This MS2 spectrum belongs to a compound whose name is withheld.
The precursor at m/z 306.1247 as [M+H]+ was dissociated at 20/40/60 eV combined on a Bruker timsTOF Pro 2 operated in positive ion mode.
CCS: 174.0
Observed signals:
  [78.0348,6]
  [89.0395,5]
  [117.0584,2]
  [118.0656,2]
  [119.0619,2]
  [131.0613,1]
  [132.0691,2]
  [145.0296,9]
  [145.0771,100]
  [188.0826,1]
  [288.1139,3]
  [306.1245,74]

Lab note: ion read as [M+H]+, so M = 306.1247 - 1.0073 = 305.1174 Da.
39 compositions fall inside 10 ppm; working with C18H15N3O2 (+3.3 ppm; RDBE 13).
Main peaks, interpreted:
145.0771 C9H9N2+, loss of C9H7NO2
145.0296 C9H5O2+, loss of C9H11N3
89.0395 C7H5+, loss of C11H11N3O2
Each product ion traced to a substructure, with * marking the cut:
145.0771 *CCc1cn2ccccc2n1
145.0296 *C(=O)c1cc2ccccc2o1
Solution: N-(2-{imidazo[1,2-a]pyridin-2-yl}ethyl)-1-benzofuran-2-carboxamide (C18H15N3O2), SMILES O=C(NCCc1cn2ccccc2n1)c1cc2ccccc2o1.
